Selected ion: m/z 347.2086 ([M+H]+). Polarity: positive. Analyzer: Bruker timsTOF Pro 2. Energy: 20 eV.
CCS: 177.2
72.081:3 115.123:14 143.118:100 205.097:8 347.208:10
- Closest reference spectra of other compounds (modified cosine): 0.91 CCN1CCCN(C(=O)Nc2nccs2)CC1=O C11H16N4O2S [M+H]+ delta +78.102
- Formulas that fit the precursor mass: C18H26N4O3 (+2.4 ppm), C16H28F2N4S (+3.0 ppm), C16H23FN8 (-4.8 ppm), C18H26F4N2 (-5.5 ppm); 26 CHNOPSFCl formulas within 10 ppm
- Predicted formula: C18H26N4O3
- Ion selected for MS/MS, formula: C18H27N4O3+
- What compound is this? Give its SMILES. CCN1CCCN(C(=O)NCCc2cccc(C(=O)NC)c2)CC1=O
- Putative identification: 4-ethyl-N-{2-[3-(methylcarbamoyl)phenyl]ethyl}-3-oxo-1,4-diazepane-1-carboxamide
